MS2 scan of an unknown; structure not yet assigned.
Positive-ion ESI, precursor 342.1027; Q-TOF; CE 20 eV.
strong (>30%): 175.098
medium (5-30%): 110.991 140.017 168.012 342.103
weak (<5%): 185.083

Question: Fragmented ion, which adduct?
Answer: [M+H]+
Question: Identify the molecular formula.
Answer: C16H15N5O2S
Question: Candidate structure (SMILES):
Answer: O=C(CNC(=O)c1ccsc1)Nc1cnn(Cc2ccccn2)c1
